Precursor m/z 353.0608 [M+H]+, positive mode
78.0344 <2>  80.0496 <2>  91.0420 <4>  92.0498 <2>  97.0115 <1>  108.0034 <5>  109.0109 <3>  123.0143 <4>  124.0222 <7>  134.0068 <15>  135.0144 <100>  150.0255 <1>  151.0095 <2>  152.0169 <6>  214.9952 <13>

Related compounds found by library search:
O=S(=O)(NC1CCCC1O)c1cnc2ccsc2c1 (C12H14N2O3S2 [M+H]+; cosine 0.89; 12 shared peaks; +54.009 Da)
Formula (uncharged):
C13H15F3N2O2S2
Annotate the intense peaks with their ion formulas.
214.9952 C7H7N2O2S2+
Candidate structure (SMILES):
CCC(CNS(=O)(=O)c1cnc2ccsc2c1)CC(F)(F)F
Instrument:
Bruker timsTOF Pro 2
Collision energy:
60 eV
Collision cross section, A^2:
173.1
